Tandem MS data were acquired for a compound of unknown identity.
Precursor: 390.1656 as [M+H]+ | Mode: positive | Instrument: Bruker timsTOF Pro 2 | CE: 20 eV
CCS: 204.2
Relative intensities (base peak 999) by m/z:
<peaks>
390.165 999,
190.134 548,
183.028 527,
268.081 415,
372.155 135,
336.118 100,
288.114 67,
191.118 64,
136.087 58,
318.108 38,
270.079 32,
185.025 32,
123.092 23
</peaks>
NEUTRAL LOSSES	H2O (water) to 372.155
FORMULA	C20H24FN3O2S
SMILES	CSCc1cc(C(=O)NC2CCOC2c2cnn(CC3CC3)c2)ccc1F
